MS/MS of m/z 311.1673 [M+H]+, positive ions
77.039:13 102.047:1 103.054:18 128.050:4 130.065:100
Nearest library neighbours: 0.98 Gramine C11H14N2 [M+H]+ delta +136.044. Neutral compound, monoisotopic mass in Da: 310.1594. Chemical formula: C18H19FN4. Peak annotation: 130.065 C9H8N+, 128.050 C9H6N+, 77.039 C6H5+. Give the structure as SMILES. c1ccc(CNC2CCN(c3ncccc3F)C2)c2cc[nH]c12. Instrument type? Bruker timsTOF Pro 2. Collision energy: 60 eV. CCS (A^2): 170.4.
